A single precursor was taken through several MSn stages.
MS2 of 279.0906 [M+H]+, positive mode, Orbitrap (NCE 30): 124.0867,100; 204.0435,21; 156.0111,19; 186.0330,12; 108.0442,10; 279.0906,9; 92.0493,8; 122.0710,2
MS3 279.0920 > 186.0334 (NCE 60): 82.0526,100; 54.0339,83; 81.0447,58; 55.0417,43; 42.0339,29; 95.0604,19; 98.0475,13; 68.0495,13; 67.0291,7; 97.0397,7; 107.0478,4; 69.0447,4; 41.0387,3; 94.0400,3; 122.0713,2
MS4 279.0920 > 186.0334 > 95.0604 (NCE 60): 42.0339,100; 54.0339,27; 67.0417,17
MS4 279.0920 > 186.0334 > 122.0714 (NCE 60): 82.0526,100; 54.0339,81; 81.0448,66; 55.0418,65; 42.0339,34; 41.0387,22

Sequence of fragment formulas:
C12H15N4O2S+ -(C6H7N)-> C6H8N3O2S+ -(CHNO2S)-> C5H7N2+
C12H15N4O2S+ -(C6H7N)-> C6H8N3O2S+ -(O2S)-> C6H8N3+
1. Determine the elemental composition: C12H14N4O2S
2. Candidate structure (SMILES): Cc1cc(NS(=O)(=O)c2ccc(N)cc2)nc(C)n1
3. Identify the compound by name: Sulfisomidine
